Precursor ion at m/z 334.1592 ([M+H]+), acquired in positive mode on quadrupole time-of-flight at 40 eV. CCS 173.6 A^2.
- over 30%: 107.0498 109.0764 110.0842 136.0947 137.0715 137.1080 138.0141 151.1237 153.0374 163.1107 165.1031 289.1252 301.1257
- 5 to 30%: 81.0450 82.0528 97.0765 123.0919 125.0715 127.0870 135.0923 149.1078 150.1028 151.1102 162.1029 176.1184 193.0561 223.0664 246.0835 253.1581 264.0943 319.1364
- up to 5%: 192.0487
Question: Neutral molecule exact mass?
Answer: 333.1511
Question: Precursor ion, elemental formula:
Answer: C17H24N3O2S+
Question: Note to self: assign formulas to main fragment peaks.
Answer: 301.1257 C16H19N3OS+; 165.1031 C9H13N2O+; 137.0715 C7H9N2O+
Question: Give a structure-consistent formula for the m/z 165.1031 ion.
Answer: C9H13N2O+
Question: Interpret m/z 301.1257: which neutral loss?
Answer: CH5O
Question: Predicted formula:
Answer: C17H23N3O2S
Question: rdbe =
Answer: 8
Question: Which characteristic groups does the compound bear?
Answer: secondary amine, benzene ring, imidazole
Question: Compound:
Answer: (2S,3S)-2-(1-ethyl-1H-imidazol-2-yl)-N-[(4-methanesulfinylphenyl)methyl]oxolan-3-amine
Question: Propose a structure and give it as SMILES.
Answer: N(Cc1ccc(S(C)=O)cc1)C1CCOC1c1nccn1CC
